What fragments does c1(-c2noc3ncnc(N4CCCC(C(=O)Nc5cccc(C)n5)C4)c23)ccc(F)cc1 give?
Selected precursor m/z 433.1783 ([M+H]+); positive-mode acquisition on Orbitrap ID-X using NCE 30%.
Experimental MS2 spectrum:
dominant (>30%): 201.102 [C12H13N2O+], 325.110 [C17H14FN4O2+]
intermediate (5-30%): 135.055 [C7H7N2O+], 186.066 [C10H8N3O+], 214.061 [C11H8N3O2+], 233.083, 299.130 [C16H16FN4O+], 322.130 [C17H16N5O2+]
